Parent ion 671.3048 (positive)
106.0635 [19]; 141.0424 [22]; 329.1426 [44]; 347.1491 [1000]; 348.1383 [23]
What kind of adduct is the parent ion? [2M+Na]+
Determine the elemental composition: C18H20N4O2
Structure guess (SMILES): Cc1cccnc1NC(=O)C1CCCCN1C(=O)c1cccnc1
Instrument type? Bruker timsTOF Pro 2
Energy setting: 20/40/60 eV combined
Collision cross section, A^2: 249.9
